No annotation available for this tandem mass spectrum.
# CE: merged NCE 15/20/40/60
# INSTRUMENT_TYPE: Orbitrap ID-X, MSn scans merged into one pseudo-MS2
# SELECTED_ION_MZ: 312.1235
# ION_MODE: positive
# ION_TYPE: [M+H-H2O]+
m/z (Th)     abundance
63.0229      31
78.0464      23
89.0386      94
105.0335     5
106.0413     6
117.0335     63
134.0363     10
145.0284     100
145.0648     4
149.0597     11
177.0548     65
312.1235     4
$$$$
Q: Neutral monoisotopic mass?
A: 329.1263
Q: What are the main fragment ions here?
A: 177.0548 C10H9O3+, 149.0597 C9H9O2+, 145.0284 C9H5O2+, 134.0363 C8H6O2+, 117.0335 C8H5O+, 89.0386 C7H5+, 78.0464 C6H6+, 63.0229 C5H3+
Q: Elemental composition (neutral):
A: C18H19NO5
Q: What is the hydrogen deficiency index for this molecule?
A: 10
Q: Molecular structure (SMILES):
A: O(C)c1cc(C=CC(=O)NCC(O)c2ccc(O)cc2)ccc1O
Q: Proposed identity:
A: N-Feruloyloctopamine
